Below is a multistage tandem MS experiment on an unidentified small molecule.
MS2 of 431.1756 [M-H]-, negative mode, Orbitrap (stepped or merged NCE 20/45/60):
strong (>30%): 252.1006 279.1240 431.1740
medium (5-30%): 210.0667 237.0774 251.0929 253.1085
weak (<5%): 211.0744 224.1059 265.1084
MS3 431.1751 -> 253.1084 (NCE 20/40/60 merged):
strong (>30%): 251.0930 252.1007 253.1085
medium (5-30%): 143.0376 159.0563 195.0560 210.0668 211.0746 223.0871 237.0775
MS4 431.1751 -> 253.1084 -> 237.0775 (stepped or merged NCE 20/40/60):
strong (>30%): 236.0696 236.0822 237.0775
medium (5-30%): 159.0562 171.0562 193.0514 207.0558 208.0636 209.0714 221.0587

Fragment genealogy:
C21H27N4O4S- -(C7H14O3S)-> C14H13N4O- -(CH4)-> C13H9N4O-
1. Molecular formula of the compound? C21H28N4O4S
2. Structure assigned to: RIP2 kinase inhibitor 2
3. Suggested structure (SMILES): c12cc(S(=O)(=O)C(C)(C)C)c(OCCOC)cc1nccc2Nc1n[nH]c(C)c1C
